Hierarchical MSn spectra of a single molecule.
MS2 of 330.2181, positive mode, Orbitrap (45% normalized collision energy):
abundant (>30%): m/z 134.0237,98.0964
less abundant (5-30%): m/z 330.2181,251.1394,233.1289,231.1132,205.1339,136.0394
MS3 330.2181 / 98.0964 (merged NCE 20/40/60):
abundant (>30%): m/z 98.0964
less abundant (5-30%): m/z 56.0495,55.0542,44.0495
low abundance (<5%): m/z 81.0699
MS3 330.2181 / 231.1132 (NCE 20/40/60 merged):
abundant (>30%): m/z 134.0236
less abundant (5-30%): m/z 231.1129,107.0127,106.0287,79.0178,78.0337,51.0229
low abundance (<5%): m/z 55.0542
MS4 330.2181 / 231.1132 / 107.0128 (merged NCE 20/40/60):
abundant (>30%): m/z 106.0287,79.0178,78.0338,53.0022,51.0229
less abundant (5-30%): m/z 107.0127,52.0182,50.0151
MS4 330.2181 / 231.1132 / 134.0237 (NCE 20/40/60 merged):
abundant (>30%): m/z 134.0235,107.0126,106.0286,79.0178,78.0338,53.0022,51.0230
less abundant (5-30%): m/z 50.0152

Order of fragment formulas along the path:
C19H28N3O2+, minus C13H16N2O2 gives C6H12N+
C19H28N3O2+, minus C6H13N gives C13H15N2O2+, minus C6H11N gives C7H4NO2+
Which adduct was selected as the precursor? [M+H]+
Top-ranked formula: C19H27N3O2
Can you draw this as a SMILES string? O=C(c1cncc(C(=O)N2CCCCCC2)c1)N1CCCCCC1
